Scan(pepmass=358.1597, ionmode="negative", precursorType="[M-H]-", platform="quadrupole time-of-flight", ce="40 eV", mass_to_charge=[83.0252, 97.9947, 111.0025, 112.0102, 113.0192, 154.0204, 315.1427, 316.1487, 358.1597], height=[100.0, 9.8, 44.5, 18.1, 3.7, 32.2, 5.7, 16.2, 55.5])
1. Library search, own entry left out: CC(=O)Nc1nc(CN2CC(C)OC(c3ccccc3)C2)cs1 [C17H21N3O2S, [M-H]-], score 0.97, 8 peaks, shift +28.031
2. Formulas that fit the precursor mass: C19H25N3O2S (+0.6 ppm), C17H27FNO4P (+2.2 ppm), C12H30N3O5PS (+7.2 ppm), C14H23ClFN7O (+9.2 ppm); 62 CHNOPSFCl formulas within 10 ppm
3. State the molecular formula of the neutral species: C19H25N3O2S
4. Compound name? N-(4-{[2-(2,5-dimethylphenyl)-5-methylmorpholin-4-yl]methyl}-1,3-thiazol-2-yl)acetamide
5. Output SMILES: CC(=O)Nc1nc(CN2CC(c3cc(C)ccc3C)OCC2C)cs1
